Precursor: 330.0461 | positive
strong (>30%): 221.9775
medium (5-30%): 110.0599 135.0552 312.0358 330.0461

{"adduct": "[M+H]+", "formula": "C16H12ClN3OS", "rdbe": "12", "smiles": "c1cccc(-c2nc(Cl)sc2C(=O)NCc2ccccn2)c1", "instrument": "Orbitrap ID-X", "collision_energy": "30% (normalized)"}
